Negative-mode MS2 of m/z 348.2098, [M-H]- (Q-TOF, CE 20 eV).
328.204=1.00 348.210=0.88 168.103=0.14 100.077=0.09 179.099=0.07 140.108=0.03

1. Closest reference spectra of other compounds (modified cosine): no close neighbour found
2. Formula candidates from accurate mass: C19H28FN3O2 (+1.5 ppm), C9H26F3N9O2 (+2.6 ppm), C17H33FNO3P (-3.2 ppm), C22H27N3O (+4.8 ppm), C14H26F3N7 (-8.9 ppm); 21 CHNOPSFCl formulas within 10 ppm
3. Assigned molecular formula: C19H28FN3O2
4. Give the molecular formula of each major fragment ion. 328.204 C19H26N3O2-; 179.099 C10H12FN2-; 168.103 C9H14NO2-; 100.077 C5H10NO-
5. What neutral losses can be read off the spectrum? FH (hydrogen fluoride) to 328.204
6. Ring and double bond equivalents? 7
7. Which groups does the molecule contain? amide; aniline nitrogen; benzene ring; pyrrolidine; aryl fluoride
8. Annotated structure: C(=O)(NCCCC(=O)Nc1c(F)cccc1N1CCCC1)C(C)(C)C
